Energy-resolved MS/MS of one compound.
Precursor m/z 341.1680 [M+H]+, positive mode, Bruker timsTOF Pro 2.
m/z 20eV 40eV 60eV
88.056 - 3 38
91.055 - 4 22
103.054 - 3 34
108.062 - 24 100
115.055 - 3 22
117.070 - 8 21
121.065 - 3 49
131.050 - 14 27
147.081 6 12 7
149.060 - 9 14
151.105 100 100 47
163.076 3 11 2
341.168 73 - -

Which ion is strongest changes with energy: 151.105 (C6H13F2N2+) at the low end, 108.062 (C4H8F2N+) at the high end.
- Assign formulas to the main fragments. 151.105 C6H13F2N2+, 149.060 C9H9O2+, 121.065 C8H9O+, 117.070 C9H9+, 115.055 C9H7+, 108.062 C4H8F2N+, 103.054 C8H7+, 91.055 C7H7+
- Which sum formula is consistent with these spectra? C17H22F2N2O3
- Structure, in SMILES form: COC(=O)c1ccc(CCC(=O)N2CCN(CC(F)F)CC2)cc1
